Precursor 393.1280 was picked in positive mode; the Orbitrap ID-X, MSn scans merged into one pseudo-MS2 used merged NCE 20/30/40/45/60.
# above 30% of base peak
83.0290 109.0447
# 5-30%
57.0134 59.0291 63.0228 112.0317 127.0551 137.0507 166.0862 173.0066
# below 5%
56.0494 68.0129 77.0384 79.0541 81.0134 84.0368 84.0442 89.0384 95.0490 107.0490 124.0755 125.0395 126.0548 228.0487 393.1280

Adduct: [M+H]+
Neutral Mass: 392.1206
Precursor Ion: C19H22FN2O4S+
Fragments: 173.0066 C7H6FO2S+, 166.0862 C9H12NO2+, 109.0447 C7H6F+, 89.0384 C7H5+, 77.0384 C6H5+
Diagnostic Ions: 109.0447 = fluorobenzyl, 77.0384 = phenyl
Formula: C19H21FN2O4S
Rdbe: 10
Groups: sulfonamide, benzene ring, pyridine, aryl fluoride
Smiles: Cc1cc(S(=O)(=O)N2CC(Oc3cc(C)n(C4CC4)c(=O)c3)C2)ccc1F
